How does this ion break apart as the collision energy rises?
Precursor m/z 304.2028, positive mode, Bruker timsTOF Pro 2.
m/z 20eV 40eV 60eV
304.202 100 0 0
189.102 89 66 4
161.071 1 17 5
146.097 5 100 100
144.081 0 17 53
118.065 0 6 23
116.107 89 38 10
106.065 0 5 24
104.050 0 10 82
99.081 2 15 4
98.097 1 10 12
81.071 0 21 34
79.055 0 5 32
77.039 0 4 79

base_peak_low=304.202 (C17H26N3O2+); base_peak_high=146.097 (C10H12N+)
Which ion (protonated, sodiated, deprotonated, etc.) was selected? [M+H]+. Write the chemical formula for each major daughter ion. 189.102 C11H13N2O+; 161.071 C9H9N2O+; 146.097 C10H12N+; 144.081 C10H10N+; 118.065 C8H8N+; 116.107 C6H14NO+; 106.065 C7H8N+; 104.050 C7H6N+. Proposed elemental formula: C17H25N3O2. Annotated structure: C1(C)CCN(C(=O)NC2CCN(c3ccccc3)C2)C1CO.
